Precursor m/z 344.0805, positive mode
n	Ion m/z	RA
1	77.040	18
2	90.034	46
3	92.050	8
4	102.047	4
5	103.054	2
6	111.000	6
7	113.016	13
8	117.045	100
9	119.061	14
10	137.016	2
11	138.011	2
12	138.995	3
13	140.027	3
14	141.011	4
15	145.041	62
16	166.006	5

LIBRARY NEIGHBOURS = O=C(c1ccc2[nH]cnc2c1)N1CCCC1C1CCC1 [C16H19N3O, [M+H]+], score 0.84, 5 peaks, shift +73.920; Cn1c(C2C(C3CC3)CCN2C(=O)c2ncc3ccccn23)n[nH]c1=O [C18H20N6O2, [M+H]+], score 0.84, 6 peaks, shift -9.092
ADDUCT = [M+H]+
CANDIDATE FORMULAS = C14H17NO7S (+1.9 ppm), C17H14ClN3O3 (+2.5 ppm), C10H11ClFN9O2 (+7.0 ppm), C14H14FNO8 (+8.4 ppm), C11H19Cl2N3O5 (+8.9 ppm); 93 CHNOPSFCl formulas within 10 ppm
FORMULA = C17H14ClN3O3
FRAGMENTS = 119.061 C7H7N2+; 117.045 C7H5N2+; 113.016 C6H6Cl+; 111.000 C6H4Cl+; 77.040 C6H5+
SMILES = C(=O)(NC(CC(=O)O)c1cccc(Cl)c1)c1ccc2[nH]ncc2c1
INSTRUMENT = Bruker timsTOF Pro 2
COLLISION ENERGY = 60 eV
CCS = 193.9
